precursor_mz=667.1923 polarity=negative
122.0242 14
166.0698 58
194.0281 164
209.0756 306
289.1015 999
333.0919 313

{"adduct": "[2M-H]-", "formula": "C16H18N2O4S", "smiles": "Cc1nc(C2CCCC2)sc1C(=O)NCc1ccc(C(=O)O)o1", "instrument": "Bruker timsTOF Pro 2", "collision_energy": "40 eV", "ccs": "254.8"}
